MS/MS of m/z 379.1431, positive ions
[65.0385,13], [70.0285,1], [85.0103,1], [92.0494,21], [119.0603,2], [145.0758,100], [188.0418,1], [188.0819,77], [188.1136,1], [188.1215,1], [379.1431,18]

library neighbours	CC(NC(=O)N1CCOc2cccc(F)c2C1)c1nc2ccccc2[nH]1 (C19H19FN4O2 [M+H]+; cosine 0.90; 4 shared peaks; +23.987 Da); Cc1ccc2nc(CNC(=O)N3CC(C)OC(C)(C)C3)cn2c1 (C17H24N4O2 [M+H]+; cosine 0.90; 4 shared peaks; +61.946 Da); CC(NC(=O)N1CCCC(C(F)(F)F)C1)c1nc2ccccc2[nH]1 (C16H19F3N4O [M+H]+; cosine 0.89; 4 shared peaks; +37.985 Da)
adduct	[M+H]+
neutral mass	378.1362
candidate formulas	C16H24ClFN2O5 (+0.1 ppm), C17H22N4O4S (-0.9 ppm), C10H28ClN6O3PS (-3.0 ppm); 65 CHNOPSFCl formulas within 5 ppm
formula	C17H22N4O4S
smiles	C1CS(=O)(=O)CC12CN(C(=O)NC(C)c1nc3ccccc3[nH]1)CCO2
instrument	Orbitrap ID-X, MSn scans merged into one pseudo-MS2
collision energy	stepped or merged NCE 20/30/40/60
